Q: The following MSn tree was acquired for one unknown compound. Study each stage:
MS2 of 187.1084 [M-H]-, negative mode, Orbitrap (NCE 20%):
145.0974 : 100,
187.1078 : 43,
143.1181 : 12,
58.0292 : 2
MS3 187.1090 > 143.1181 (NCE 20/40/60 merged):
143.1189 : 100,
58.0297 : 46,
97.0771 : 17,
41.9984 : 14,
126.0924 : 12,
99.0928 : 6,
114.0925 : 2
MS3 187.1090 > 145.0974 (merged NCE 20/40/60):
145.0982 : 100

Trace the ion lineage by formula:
C8H15N2O3- -(CO2)-> C7H15N2O-
C8H15N2O3- -(C2H2O)-> C6H13N2O2-
formula: C8H16N2O3
class: Carboxylic acids and derivatives
smiles: NCCCCC(NC(C)=O)C(=O)O
